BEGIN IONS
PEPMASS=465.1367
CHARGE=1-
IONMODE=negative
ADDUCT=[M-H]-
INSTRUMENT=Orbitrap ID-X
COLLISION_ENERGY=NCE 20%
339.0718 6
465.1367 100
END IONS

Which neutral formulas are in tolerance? C21H27ClN4O4S (-0.4 ppm), C14H27FN2O14 (-1.4 ppm), C20H16F2N10O2 (+3.0 ppm), C12H26ClF3N10S2 (+3.4 ppm), C11H19F5N10O5 (-4.4 ppm); 165 CHNOPSFCl formulas within 5 ppm. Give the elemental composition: C21H27ClN4O4S. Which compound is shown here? 4-({5-[4-(3-CHLOROPHENYL)PIPERAZINE-1-CARBONYL]-2,4-DIMETHYL-1H-PYRROL-3-YL}SULFONYL)MORPHOLINE. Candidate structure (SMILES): Cc1[nH]c(C(=O)N2CCN(c3cccc(Cl)c3)CC2)c(C)c1S(=O)(=O)N1CCOCC1.
